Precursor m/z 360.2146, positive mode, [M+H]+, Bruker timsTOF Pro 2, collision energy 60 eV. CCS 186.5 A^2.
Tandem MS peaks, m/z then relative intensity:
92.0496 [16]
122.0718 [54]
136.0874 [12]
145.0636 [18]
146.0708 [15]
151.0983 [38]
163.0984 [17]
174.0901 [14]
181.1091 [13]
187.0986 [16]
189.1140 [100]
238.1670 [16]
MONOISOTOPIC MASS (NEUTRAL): 359.2070
Peak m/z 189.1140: C10H13N4+
Write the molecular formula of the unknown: C17H25N7O2
Number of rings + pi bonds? 9
Compound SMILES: COC1CN(c2ccnc(N(C)C)n2)CC1NC(=O)CCn1cccn1
